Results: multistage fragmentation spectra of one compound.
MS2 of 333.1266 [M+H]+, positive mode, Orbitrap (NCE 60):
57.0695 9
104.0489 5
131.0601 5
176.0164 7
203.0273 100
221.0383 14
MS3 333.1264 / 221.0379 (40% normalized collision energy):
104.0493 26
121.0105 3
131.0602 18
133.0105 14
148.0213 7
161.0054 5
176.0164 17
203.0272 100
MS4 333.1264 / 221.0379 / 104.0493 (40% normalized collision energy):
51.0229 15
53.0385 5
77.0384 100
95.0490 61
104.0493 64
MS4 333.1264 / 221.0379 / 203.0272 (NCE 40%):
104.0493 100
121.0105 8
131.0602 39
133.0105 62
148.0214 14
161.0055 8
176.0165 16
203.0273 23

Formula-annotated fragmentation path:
C17H21N2O3S+, minus C7H12O gives C10H9N2O2S+, minus H2O gives C10H7N2OS+
- Elemental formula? C17H20N2O3S
- Suggested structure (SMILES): CCCCC(=O)Nc1nc(-c2ccccc2)c(C(=O)OCC)s1
